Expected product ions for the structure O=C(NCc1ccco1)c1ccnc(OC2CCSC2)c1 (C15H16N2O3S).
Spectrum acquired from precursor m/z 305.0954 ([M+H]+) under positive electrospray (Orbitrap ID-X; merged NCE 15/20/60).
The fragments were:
Large, >30%:
87.0260
Medium, 5-30%:
44.9792,81.0332,85.0103,219.0765
Small, <5%:
53.0384,58.9948,305.0952
